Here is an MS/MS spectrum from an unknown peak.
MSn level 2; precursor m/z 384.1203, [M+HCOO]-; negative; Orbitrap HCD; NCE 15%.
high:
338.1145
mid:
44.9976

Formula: C18H17N3O4
Groups: ester, amide, methoxy, benzene ring, furan, pyrazole
Smiles: COC(=O)c1ccc(C(=O)NCc2ccc(-c3ccnn3C)o2)cc1
